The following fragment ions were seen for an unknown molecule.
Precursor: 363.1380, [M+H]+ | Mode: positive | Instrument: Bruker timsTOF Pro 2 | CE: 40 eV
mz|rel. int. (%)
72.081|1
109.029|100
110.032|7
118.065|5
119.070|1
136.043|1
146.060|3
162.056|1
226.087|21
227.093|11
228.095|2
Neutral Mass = 362.1300
Precursor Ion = C18H23N2O4S+
Formula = C18H22N2O4S
Rdbe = 9
Groups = amide, sulfonamide, benzene ring, furan
Smiles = C1CN(C(=O)c2ccc(C)o2)c2ccc(S(=O)(=O)N(CC)CC)cc21
